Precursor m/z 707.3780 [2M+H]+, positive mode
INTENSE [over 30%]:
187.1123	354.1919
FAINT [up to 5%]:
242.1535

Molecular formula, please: C19H23N5O2. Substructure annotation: amide, benzene ring. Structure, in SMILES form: NC(=O)c1cn(C2CN(C(=O)c3ccc(C4CCCCC4)cc3)C2)nn1. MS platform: Bruker timsTOF Pro 2. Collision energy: 40 eV. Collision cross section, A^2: 279.5.
